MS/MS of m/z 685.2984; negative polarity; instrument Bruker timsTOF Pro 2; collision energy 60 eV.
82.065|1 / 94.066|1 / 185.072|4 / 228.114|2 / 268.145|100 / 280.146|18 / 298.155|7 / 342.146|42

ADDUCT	[2M-H]-
FORMULA	C18H21N3O4
SMILES	N#CCc1cccc(C(=O)N2CCN(C3(C(=O)O)CCOC3)CC2)c1
